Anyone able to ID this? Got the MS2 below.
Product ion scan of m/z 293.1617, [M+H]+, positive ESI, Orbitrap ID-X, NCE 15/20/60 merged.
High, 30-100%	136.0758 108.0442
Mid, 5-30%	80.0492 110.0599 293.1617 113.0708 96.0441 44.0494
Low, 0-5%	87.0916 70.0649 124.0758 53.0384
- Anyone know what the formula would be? C14H20N4O3
- Can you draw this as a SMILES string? C(=O)(NCc1cccnc1OCC)N1CCNC(=O)C1C
